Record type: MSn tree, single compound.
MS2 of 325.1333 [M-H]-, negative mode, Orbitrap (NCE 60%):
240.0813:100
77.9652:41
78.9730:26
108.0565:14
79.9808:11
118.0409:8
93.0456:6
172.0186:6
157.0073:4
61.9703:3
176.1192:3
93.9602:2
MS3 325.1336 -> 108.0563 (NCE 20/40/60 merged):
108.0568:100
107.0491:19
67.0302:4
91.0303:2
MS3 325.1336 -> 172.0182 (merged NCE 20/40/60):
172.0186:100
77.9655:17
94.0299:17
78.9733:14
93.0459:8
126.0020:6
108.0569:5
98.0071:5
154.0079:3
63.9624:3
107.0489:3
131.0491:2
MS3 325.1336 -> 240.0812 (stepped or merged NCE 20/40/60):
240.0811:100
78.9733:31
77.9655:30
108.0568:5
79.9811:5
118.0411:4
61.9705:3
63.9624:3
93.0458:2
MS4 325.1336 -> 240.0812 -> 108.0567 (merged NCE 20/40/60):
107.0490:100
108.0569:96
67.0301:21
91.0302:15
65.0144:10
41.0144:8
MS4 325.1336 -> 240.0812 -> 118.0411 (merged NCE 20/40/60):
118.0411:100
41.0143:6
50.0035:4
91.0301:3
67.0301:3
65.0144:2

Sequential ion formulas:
C14H21N4O3S- -(C9H15NO)-> C5H6N3O2S-
C14H21N4O3S- -(C4H7NO)-> C10H14N3O2S-
formula	C14H22N4O3S
smiles	CC(C)NC(=O)NS(=O)(=O)c1cnccc1N1CCCCC1
